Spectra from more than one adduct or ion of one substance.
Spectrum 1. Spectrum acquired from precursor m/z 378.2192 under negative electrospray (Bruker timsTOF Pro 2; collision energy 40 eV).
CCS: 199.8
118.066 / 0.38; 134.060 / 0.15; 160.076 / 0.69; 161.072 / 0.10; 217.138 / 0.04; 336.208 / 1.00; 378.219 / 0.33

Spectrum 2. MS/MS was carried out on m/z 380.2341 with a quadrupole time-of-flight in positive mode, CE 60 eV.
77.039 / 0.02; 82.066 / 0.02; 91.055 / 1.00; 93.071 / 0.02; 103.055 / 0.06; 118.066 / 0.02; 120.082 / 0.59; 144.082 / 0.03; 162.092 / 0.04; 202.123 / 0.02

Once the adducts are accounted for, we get 379.2265 from 378.2192 as [M-H]-, 379.2268 from 380.2341 as [M+H]+.
Anyone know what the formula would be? C23H29N3O2
Annotate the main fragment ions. from the [M+H]+ precursor, 162.092 C10H12NO+; 120.082 C8H10N+; 103.055 C8H7+; 91.055 C7H7+
Structure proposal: CC(=O)Nc1cccc(C(C)NC(=O)C2CCN(Cc3ccccc3)CC2)c1
Compound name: 1-benzyl-N-[1-(3-acetamidophenyl)ethyl]piperidine-4-carboxamide
